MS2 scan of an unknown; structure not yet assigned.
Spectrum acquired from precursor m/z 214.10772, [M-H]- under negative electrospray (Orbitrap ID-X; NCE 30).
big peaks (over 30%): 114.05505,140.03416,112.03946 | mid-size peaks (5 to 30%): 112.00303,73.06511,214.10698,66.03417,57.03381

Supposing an [M-H]- ion, M works out to 214.10772 + 1.0073 = 215.1150 Da.
Of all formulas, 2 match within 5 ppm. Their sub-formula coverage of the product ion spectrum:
C11H18FNS +2.8 ppm, 3%
C10H17NO4 -3.5 ppm, 100%
Note: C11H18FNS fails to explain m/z 114.05505, but C10H17NO4 accounts for it as C5H8NO2-.
Note: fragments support C10H17NO4 best. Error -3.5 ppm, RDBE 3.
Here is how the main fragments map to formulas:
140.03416 C6H6NO3-, loss of C4H10O
114.05505 C5H8NO2-, loss of a Boc group, as isobutene + CO2 (C5H8O2)
112.03946 C5H6NO2-, loss of C5H10O2
112.00303 C4H2NO3-, loss of C6H14O
73.06511 C4H9O-, loss of C6H7NO3
66.03417 C4H4N-, loss of C6H12O4
57.03381 C3H5O-, loss of C7H11NO3
Structural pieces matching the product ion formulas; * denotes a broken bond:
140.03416 *C(=O)N1CCCC1C(=O)O
114.05505 *N1CCCC1C(=O)O
112.03946 *N1CCCC1C(=O)O
73.06511 *OC(C)(C)C
Into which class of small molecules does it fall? Carboxylic acids and derivatives / Amino acids, peptides, and analogues
These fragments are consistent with N-Boc-D-proline, C10H17NO4 (N1(C(=O)OC(C)(C)C)CCCC1C(=O)O).
